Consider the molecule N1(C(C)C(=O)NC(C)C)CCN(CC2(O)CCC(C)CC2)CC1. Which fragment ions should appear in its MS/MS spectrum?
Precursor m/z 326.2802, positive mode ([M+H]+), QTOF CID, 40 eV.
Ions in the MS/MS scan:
peaks <- data.frame(mz_array = c(84.0811, 97.0763, 99.0916, 109.1016, 111.0920, 112.0994, 113.1076, 125.1077, 152.1436, 164.1443, 192.1627, 194.1785, 210.1732, 221.2018, 239.2127, 308.2697),
  intensity_array = c(19, 51, 4, 9, 51, 17, 17, 5, 8, 4, 4, 45, 9, 100, 63, 14),
  assignment = c("C5H10N+", "C5H9N2+", "C5H11N2+", "C8H13+", "C6H11N2+", "C6H12N2+", "C6H13N2+", "C7H13N2+", "C10H18N+", "C11H18N+", "C12H20N2+", "C12H22N2+", "C12H22N2O+", "C14H25N2+", "C14H27N2O+", "C18H34N3O+"))
Ion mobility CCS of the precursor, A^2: 182.8
